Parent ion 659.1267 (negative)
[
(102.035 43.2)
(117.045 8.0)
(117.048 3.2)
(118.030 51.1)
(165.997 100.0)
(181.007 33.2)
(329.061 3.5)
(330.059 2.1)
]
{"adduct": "[2M-H]-", "formula": "C16H14N2O4S", "fragments": "181.007 C7H5N2O2S-; 165.997 C7H4NO2S-; 102.035 C7H4N-", "groups": "carboxylic acid; nitrile; sulfonamide; benzene ring", "smiles": "N#Cc1ccc(S(=O)(=O)NC(Cc2ccccc2)C(=O)O)cc1", "instrument": "Bruker timsTOF Pro 2", "collision_energy": "60 eV", "ccs": "238.7"}
